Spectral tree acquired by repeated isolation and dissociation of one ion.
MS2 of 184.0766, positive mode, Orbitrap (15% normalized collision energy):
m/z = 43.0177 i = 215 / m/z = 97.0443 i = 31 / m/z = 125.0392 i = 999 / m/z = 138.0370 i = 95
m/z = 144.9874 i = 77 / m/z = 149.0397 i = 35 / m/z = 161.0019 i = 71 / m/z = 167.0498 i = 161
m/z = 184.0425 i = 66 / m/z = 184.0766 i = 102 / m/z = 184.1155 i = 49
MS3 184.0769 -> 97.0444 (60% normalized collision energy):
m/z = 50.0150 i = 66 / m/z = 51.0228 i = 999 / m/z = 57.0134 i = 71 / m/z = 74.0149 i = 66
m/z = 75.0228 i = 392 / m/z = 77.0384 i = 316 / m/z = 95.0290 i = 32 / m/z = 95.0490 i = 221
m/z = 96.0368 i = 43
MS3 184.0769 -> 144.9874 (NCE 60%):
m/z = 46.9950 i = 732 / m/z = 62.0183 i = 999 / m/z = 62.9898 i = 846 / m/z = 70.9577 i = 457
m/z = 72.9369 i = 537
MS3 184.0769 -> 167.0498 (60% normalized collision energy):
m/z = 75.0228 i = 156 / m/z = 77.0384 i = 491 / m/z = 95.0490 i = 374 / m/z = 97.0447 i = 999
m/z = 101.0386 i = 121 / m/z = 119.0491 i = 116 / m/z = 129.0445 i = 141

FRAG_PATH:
C9H11FNO2+ -(C3H5NO2)-> C6H6F+
C9H11FNO2+ -(H3N)-> C9H8FO2+
Adduct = [M+H]+
Formula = C9H10FNO2
Smiles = NC(CC(=O)O)c1cccc(F)c1
